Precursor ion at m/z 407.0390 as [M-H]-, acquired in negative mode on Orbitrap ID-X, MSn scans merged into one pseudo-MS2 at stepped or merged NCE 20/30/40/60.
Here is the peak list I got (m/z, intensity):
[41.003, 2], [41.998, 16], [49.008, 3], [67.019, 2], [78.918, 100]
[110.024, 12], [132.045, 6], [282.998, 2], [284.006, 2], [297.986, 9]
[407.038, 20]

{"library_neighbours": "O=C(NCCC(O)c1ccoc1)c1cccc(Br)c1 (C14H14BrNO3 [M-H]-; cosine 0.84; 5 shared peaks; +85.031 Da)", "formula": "C21H17BrN2O2", "fragments": "110.024 C5H4NO2-; 78.918 Br-; 49.008 C4H-; 41.998 CNO-", "smiles": "O=C(NCC(c1ccc(Br)cc1)c1c[nH]c2ccccc12)c1ccco1"}
